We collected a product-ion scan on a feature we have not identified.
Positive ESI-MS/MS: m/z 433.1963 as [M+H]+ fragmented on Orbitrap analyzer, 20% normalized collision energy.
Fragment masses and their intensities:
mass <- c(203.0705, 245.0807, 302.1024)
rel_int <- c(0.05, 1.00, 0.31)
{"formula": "C22H28N2O7", "groups": "carboxylic acid; amide; phenol; benzene ring", "smiles": "c1cc(O)c(C)c2oc(=O)c(CCC(=O)NCC(=O)NC(CC(C)C)C(=O)O)c(C)c12", "name": "EiM07-28458"}
